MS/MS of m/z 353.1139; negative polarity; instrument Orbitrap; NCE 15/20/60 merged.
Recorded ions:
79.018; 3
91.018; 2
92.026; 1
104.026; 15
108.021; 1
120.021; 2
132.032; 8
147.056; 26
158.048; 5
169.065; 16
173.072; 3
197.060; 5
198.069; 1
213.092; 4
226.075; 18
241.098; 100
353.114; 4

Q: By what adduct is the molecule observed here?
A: [M-H]-
Q: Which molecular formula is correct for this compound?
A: C19H18N2O5
Q: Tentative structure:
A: COc1ccc(C2=NN(C(=O)C3CC3C(=O)O)C(c3ccco3)C2)cc1
